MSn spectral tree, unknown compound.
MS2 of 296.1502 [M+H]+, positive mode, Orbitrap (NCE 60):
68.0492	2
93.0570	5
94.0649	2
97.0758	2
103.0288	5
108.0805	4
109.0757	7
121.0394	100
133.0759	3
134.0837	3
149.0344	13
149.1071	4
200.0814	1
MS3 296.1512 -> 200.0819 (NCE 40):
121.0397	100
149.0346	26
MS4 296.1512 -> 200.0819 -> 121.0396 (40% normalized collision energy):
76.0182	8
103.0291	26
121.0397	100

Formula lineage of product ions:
C16H18N5O+ -(C5H8N2)-> C11H10N3O+ -(C5H5N)-> C6H5N2O+
formula	C16H17N5O
smiles	Cc1n[nH]c(C)c1C1CCCN1C(=O)c1ccc(C#N)cn1
